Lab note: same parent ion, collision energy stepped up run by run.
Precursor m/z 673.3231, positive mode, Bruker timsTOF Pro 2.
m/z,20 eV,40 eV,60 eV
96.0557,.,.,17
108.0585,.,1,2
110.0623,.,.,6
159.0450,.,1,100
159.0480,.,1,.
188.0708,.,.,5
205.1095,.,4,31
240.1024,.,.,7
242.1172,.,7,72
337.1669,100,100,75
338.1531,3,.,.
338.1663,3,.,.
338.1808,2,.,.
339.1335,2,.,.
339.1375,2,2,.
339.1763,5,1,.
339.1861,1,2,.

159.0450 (C10H7O2+) becomes the base peak at high energy, while 337.1669 (C19H21N4O2+) holds that role at low energy.
Adduct	[2M+H]+
Fragments	337.1669 C19H21N4O2+, 242.1172 C15H16NO2+, 205.1095 C10H13N4O+, 159.0450 C10H7O2+, 96.0557 C4H6N3+
Formula	C19H20N4O2
Smiles	Cc1cccc2cc(C(=O)N3CCC(Nc4cccnn4)CC3)oc12
